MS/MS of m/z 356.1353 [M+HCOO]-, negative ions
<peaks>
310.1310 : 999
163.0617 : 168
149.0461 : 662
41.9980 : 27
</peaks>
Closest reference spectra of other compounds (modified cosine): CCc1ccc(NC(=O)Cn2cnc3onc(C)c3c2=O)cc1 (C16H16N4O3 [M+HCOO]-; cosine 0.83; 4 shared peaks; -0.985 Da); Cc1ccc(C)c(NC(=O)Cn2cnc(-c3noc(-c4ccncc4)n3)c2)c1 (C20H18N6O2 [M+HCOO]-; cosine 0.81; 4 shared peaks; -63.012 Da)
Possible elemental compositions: C11H18ClN9 (-0.9 ppm), C16H17N5O2 (-3.6 ppm), C9H22N5O5P (+4.0 ppm); 14 CHNOPSFCl formulas within 5 ppm
MolecularFormula: C16H17N5O2
Annotated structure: Cc1ccc(NC(=O)Cn2cnc3c(cnn3C)c2=O)cc1C
Which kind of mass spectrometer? Orbitrap ID-X
CE: NCE 15/20/60 merged
